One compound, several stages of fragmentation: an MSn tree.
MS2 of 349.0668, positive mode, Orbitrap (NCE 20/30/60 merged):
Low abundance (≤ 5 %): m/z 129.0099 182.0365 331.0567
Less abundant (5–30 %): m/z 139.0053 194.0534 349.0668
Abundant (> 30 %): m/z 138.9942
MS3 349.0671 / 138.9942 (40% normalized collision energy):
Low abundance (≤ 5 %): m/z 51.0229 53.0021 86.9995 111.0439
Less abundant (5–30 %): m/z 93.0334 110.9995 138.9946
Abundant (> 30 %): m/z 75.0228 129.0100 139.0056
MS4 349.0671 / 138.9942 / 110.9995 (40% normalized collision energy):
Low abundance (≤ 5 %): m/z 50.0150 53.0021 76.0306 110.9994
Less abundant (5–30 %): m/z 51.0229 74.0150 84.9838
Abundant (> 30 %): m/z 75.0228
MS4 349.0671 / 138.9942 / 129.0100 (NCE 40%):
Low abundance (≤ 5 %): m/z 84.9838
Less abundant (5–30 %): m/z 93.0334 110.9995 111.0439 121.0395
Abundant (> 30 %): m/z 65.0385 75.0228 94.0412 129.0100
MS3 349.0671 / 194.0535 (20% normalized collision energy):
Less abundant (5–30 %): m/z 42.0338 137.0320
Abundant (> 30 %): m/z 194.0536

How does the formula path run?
C13H13ClF3N4O2+, minus C7H6ClNO gives C6H7F3N3O+
1. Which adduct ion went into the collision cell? [M+H]+
2. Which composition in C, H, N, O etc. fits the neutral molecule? C13H12ClF3N4O2
3. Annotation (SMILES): Cn1c(C(F)(F)F)nn(CCNC(=O)c2ccccc2Cl)c1=O
